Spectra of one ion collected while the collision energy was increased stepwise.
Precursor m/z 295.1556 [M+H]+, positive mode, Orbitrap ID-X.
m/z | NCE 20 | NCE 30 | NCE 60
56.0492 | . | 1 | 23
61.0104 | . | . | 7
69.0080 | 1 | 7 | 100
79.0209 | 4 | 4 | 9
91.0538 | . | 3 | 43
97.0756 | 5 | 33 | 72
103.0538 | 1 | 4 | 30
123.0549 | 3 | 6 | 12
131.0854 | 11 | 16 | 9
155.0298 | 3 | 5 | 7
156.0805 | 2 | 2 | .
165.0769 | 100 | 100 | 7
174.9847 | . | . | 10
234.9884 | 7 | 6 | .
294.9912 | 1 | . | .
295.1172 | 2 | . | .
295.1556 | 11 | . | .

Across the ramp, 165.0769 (C7H9N4O+) is the base peak at the low end and 69.0080 (C2HN2O+) at the high end.
What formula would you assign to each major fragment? 165.0769 C7H9N4O+, 131.0854 C10H11+, 123.0549 C6H7N2O+, 103.0538 C8H7+, 97.0756 C5H9N2+, 91.0538 C7H7+, 69.0080 C2HN2O+. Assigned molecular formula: C17H18N4O. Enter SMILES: Cc1cnn(C)c1-c1nc(C2(c3ccccc3)CCC2)no1.
